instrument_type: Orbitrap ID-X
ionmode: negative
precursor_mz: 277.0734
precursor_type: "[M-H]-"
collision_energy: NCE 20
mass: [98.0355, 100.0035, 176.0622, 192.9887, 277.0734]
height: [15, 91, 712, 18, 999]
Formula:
C12H11FN4O3
Product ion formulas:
176.0622 C9H7FN3-, 100.0035 C3H2NO3-
Identify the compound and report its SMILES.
Cc1nc(C(=O)NCC(=O)O)nn1-c1ccc(F)cc1
